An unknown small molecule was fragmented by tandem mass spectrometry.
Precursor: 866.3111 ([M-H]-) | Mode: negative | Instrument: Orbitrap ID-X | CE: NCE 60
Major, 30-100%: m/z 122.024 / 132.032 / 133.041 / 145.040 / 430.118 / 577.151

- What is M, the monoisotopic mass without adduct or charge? 867.3181
- Formula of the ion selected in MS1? C45H49ClN7O7S-
- Major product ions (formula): 577.151 C27H25N6O7S-, 133.041 C7H5N2O-
- Composition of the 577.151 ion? C27H25N6O7S-
- Loss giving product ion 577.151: C18H24ClN
- Assigned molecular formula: C45H50ClN7O7S
- Class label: Organoheterocyclic compounds > Diazinanes > Piperazines
- Compound: Venetoclax
- Which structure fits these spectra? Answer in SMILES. CC1(C)CCC(CN2CCN(c3ccc(C(=O)NS(=O)(=O)c4ccc(NCC5CCOCC5)c([N+](=O)[O-])c4)c(Oc4cnc5[nH]ccc5c4)c3)CC2)=C(c2ccc(Cl)cc2)C1
